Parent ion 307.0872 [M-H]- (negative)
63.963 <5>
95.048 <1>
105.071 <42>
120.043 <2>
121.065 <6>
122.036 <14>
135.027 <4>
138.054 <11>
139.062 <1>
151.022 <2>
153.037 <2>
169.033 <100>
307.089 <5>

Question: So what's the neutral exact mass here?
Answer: 308.0943
Question: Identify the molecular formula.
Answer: C13H16N4O3S
Question: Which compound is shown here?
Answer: 3-(2,5-dimethylbenzenesulfonamido)-5-methyl-1H-pyrazole-4-carboxamide
Question: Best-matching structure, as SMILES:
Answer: Cc1ccc(C)c(S(=O)(=O)Nc2n[nH]c(C)c2C(N)=O)c1
Question: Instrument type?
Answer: Bruker timsTOF Pro 2
Question: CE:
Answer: 40 eV
Question: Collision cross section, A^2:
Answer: 167.5
